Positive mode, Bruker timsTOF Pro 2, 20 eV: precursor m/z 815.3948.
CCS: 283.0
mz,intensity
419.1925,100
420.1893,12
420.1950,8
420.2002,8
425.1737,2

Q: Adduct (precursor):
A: [2M+Na]+
Q: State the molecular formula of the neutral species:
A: C19H24N8O2
Q: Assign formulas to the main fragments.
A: 419.1925 C19H24N8NaO2+
